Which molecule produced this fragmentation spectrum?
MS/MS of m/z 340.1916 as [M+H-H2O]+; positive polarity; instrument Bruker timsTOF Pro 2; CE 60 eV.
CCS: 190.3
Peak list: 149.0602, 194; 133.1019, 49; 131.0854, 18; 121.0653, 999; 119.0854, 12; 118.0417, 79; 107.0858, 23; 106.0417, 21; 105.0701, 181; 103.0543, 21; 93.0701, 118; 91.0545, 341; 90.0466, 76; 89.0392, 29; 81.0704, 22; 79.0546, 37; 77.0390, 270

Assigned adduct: [M+H-H2O]+. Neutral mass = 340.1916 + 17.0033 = 357.1949 Da.
The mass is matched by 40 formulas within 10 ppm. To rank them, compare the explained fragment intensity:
C18H28FNO5 -0.7 ppm, 100%
C21H27NO4 +2.5 ppm, 100%
C16H28ClN5O2 +4.9 ppm, 100%
Rather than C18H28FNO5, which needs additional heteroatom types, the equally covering C21H27NO4 is selected (+2.5 ppm, RDBE 9).
Here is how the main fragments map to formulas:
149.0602 C9H9O2+, loss of C12H17NO
133.1019 C10H13+, loss of C11H13NO3
121.0653 C8H9O+, loss of C13H17NO2
118.0417 C8H6O+, loss of C13H20NO2
105.0701 C8H9+, loss of C13H17NO3
93.0701 C7H9+, loss of C14H17NO3
91.0545 C7H7+, loss of C14H19NO3; benzyl/tropylium
90.0466 C7H6+, loss of C14H20NO3
77.0390 C6H5+, loss of C15H21NO3; phenyl
The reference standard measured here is methyl 4-{[2-(3-hydroxyadamantan-1-yl)acetamido]methyl}benzoate, C21H27NO4, C1C2CC3CC(O)(C2)CC1(CC(=O)NCc1ccc(C(=O)OC)cc1)C3.
